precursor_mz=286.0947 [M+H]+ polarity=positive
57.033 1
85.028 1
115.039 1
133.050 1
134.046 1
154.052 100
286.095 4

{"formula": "C10H12FN5O4", "neutral_losses": "C5H8O4 (an anhydropentose) to 154.052", "groups": "alcohol; imidazole; pyrimidine; aryl fluoride", "smiles": "Nc1nc(F)nc2c1ncn2C1OC(CO)C(O)C1O", "name": "Fludarabine", "instrument": "Orbitrap ID-X", "collision_energy": "20% (normalized)"}
